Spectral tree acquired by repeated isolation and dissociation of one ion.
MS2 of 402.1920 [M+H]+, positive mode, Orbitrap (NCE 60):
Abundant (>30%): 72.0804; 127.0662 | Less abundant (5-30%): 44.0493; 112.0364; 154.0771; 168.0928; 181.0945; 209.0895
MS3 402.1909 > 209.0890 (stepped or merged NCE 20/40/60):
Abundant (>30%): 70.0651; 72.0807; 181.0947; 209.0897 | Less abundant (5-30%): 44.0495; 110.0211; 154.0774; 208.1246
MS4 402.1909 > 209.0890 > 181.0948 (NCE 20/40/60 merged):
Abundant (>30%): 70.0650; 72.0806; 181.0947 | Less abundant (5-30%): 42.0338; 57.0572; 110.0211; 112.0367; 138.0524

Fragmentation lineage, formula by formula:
C18H24F4N5O+ -(C7H13F2N3O)-> C11H11F2N2+
Question: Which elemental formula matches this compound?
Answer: C18H23F4N5O
Question: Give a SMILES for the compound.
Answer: Fc1c(CC)ncnc1N1CC2CN(C3CCN(CC(F)(F)F)C3=O)CC2C1
